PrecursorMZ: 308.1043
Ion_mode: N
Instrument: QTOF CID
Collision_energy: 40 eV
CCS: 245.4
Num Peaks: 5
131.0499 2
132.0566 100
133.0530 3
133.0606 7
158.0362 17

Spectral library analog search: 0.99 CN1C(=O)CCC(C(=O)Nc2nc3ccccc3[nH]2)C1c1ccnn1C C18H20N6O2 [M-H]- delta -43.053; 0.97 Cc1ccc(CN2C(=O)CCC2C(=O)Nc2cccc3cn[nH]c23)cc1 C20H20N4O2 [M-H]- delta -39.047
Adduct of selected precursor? [M-H]-
Formula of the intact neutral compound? C17H15N3O3
Connectivity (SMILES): c1ccc2[nH]c(NC(=O)CCc3ccccc3C(=O)O)nc2c1
Which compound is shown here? 2-{2-[(1H-1,3-benzodiazol-2-yl)carbamoyl]ethyl}benzoic acid
